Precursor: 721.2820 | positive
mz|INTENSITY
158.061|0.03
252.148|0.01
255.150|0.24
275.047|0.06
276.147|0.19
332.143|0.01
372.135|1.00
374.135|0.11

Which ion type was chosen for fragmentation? [2M+Na]+. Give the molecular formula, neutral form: C17H23N3O3S. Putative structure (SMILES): Cn1cc(C(=O)N2CCCCC2CNS(C)(=O)=O)c2ccccc21. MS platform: Bruker timsTOF Pro 2. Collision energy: 60 eV. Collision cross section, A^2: 257.0.
